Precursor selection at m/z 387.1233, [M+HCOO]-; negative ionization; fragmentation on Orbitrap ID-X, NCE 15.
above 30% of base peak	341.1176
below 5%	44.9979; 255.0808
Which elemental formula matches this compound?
C15H22N2O5S
Peak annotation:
341.1176 C15H21N2O5S-; 255.0808 C11H15N2O3S-
What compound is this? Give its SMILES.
COc1ccc(C)cc1S(=O)(=O)N1CCN(CCC(=O)O)CC1
